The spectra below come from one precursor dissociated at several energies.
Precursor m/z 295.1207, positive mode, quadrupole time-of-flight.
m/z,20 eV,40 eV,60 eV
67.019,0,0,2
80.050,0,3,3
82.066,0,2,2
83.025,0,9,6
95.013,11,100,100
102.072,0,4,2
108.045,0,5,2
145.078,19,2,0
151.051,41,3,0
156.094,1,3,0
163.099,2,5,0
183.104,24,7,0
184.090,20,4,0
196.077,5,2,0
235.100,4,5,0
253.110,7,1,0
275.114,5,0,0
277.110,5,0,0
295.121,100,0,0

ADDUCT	[M+H]+
FRAGMENTS	184.090 C8H11FN3O+; 183.104 C8H12FN4+; 151.051 C7H7N2O2+; 145.078 C6H10FN2O+
FORMULA	C13H15FN4O3
SMILES	Cc1nnc(N2CC(F)CC2CNC(=O)c2ccoc2)o1
NAME	N-{[(2S,4S)-4-fluoro-1-(5-methyl-1,3,4-oxadiazol-2-yl)pyrrolidin-2-yl]methyl}furan-3-carboxamide
